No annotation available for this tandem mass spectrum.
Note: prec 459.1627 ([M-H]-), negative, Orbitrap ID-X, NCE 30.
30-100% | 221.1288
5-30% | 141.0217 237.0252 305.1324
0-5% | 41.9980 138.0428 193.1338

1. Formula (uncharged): C23H29ClN4O2S
2. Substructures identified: amide; pyridine; thiophene; aryl chloride
3. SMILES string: Cc1ncc(Cl)cc1NCc1ccc(C(=O)NC(CC2CCCC2)C(=O)NC2CC2)s1
